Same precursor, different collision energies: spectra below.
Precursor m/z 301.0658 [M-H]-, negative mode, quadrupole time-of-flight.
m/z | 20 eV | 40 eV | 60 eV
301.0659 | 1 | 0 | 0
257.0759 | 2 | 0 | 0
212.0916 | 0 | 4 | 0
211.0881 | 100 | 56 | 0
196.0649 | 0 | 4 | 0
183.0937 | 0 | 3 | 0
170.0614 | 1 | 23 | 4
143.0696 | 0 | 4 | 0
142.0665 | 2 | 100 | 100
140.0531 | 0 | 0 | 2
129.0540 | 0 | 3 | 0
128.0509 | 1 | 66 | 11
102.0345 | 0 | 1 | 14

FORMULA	C15H14N2O3S
SMILES	O=C(NC1(C(=O)O)CCSC1)c1nccc2ccccc12
NAME	3-(isoquinoline-1-amido)thiolane-3-carboxylic acid
